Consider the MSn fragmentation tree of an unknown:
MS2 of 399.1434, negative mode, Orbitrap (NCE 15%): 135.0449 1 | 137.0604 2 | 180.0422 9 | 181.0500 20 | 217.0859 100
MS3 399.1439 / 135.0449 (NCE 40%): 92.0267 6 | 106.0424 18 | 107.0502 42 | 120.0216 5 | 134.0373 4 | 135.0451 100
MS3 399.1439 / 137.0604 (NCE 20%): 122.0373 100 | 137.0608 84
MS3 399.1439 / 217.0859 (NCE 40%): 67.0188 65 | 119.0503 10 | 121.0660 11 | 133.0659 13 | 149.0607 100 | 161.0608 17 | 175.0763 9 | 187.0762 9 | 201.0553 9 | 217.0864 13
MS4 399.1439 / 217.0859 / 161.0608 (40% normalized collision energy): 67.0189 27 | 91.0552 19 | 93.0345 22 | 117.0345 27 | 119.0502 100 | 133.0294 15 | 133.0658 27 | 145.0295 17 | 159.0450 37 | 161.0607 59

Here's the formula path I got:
C22H23O7-, minus C14H16O5 gives C8H7O2-
C22H23O7-, minus C14H14O5 gives C8H9O2-
C22H23O7-, minus C9H10O4 gives C13H13O3-, minus C3H4O gives C10H9O2-
What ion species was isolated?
[M-H]-
Based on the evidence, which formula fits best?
C22H24O7
Name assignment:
Kasanosin C
Can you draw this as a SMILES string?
O(C)c1cc(O)cc(C)c1C(=O)OC1(C)C(=O)C2=C(C=C(C=CC)OC2)CC1O
